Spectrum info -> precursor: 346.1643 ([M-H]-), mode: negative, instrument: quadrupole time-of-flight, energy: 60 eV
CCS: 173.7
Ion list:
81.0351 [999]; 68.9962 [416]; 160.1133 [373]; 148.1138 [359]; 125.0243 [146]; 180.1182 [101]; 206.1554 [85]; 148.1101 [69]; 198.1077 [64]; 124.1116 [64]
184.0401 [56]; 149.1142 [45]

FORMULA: C17H24F3NO3
SMILES: O=C(CC1(C(=O)O)CC1)N1CC(C2CCCCC2)CC1C(F)(F)F
